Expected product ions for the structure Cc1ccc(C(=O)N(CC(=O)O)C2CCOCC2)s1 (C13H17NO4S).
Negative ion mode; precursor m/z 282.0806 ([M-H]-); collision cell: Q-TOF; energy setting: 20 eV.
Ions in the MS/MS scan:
1) 97.0109 : 0.78 = C5H5S-
2) 110.0607 : 0.22 = C6H8NO-
3) 140.0715 : 0.24 = C7H10NO2-
4) 154.0331 : 0.91 = C7H8NOS-
5) 190.0693 : 0.10 = C11H12NS-
6) 208.0800 : 0.34 = C11H14NOS-
7) 238.0906 : 1.00 = C12H16NO2S-
8) 282.0798 : 0.64 = C13H16NO4S-
Collision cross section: 181.1
